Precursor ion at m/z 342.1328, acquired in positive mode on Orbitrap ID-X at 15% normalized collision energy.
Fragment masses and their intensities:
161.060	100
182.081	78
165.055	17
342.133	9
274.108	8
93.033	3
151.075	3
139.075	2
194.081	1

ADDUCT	[M+H]+
CANDIDATE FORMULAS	C19H19NO5 (-2.3 ppm), C9H20ClF4N5O2 (+4.0 ppm), C13H24ClNO7 (+4.1 ppm); 31 CHNOPSFCl formulas within 5 ppm
FORMULA	C19H19NO5
GROUPS	amide, methoxy, benzene ring, furan
SMILES	COc1cc(OC)cc(C(=O)NCC(c2ccco2)c2ccco2)c1
